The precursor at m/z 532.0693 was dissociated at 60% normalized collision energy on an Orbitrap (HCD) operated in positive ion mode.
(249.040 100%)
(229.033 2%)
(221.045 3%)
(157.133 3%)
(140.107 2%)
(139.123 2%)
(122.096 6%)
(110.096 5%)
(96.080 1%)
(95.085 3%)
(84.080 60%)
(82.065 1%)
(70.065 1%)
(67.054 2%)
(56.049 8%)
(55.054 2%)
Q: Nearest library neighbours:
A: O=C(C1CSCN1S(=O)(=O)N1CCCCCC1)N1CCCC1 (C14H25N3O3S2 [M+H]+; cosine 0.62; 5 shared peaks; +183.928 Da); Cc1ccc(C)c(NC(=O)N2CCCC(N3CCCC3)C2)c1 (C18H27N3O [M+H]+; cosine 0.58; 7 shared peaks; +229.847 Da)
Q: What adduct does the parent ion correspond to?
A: [M+H]+
Q: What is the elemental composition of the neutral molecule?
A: C21H21F3IN3O2
Q: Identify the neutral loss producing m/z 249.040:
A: C8H16IN2O
Q: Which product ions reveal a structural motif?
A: 84.080 = tetrahydropyridinium (piperidine type)
Q: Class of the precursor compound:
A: Benzoic acids and derivatives
Q: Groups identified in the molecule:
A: amide, alcohol, secondary amine, aniline nitrogen, benzene ring, piperidine, aryl fluoride
Q: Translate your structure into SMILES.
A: O=C(c1ccc(F)c(F)c1Nc1ccc(I)cc1F)N1CC(O)(C2CCCCN2)C1
Q: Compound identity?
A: Cobimetinib
